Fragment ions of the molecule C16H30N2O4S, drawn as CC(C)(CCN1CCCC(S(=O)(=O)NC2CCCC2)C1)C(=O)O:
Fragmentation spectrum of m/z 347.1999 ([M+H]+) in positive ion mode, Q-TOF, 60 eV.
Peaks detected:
  m/z (Th)         RA assignment
    69.071         10      C5H9+
    70.065         16     C4H8N+
    84.081         94    C5H10N+
    87.081         10    C5H11O+
    96.082         32    C6H10N+
    98.097         48    C6H12N+
   115.076        100   C6H11O2+
   126.092         16   C7H12NO+
Ion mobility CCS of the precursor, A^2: 187.0
